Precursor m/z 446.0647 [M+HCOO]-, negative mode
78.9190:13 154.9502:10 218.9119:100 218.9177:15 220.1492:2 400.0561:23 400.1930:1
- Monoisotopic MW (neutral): 401.0660
- Elemental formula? C17H24BrNO3S
- Ion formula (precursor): C18H25BrNO5S-
- Functional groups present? amide; sulfone; benzene ring; aryl bromide
- Which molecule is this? 3-(4-bromobenzenesulfonyl)-2-methyl-N-(3-methylcyclohexyl)propanamide
- Tentative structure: CC1CCCC(NC(=O)C(C)CS(=O)(=O)c2ccc(Br)cc2)C1
- Which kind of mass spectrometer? Bruker timsTOF Pro 2
- Which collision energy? stepped 20/40/60 eV
- Collision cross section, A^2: 191.0
